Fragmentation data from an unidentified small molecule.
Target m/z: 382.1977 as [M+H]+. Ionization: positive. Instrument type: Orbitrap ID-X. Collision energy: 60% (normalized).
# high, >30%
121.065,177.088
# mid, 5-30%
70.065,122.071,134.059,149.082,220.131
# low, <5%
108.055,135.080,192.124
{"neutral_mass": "381.1913", "precursor_ion": "C19H24N7O2+", "fragments": "177.088 C7H9N6+, 121.065 C8H9O+, 70.065 C4H8N+", "diagnostic_ions": "121.065 = methoxybenzyl", "formula": "C19H23N7O2", "rdbe": "12", "groups": "amide; methoxy; aniline nitrogen; benzene ring; piperazine; pyrimidine", "smiles": "Cn1nnc2c(N3CCN(C(=O)CCc4ccc(OC)cc4)CC3)ncnc21"}
